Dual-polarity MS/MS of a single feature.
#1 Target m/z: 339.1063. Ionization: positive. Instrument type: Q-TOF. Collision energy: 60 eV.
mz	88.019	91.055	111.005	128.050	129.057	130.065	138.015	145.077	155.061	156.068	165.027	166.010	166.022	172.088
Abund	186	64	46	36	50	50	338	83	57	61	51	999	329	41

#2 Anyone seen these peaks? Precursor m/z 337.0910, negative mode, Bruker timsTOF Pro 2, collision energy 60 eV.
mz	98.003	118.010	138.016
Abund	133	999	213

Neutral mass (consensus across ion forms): 338.0990 from 339.1063 as [M+H]+; 338.0983 from 337.0910 as [M-H]-
What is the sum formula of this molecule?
C18H12F2N4O
Peak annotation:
from the [M-H]- precursor, 138.016 C7H2F2N-, 98.003 C7N-
Structure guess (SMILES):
Cc1ccccc1-n1nccc1NC(=O)c1c(F)cc(C#N)cc1F
